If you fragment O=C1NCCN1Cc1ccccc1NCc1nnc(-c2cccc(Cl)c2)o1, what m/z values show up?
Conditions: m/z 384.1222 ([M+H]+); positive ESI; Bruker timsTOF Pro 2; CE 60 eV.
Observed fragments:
**strong (> 30 %)** 91.0553 118.0662
**medium (5–30 %)** 99.0565 111.0007 117.0581 120.0819 138.9964 181.0173
CCS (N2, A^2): 192.5
